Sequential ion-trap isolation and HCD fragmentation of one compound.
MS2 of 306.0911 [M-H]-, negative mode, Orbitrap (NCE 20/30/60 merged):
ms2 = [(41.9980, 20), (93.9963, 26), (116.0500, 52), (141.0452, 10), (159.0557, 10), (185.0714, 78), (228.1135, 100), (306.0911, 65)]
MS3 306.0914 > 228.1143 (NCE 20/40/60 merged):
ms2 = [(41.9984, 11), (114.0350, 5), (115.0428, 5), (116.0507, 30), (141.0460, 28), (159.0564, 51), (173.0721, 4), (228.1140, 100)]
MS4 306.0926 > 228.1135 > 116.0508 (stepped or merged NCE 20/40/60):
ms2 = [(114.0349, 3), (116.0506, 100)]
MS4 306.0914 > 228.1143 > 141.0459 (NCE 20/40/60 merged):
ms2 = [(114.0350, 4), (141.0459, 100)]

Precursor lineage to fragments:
C14H16N3O3S- -(CH2O2S)-> C13H14N3O- -(C5H8N2O)-> C8H6N-
C14H16N3O3S- -(CH2O2S)-> C13H14N3O- -(C4H9NO)-> C9H5N2-
Empirical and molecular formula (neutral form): C14H17N3O3S
Give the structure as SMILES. CS(=O)(=O)N1CCN(C(=O)c2cccc3cc[nH]c23)CC1
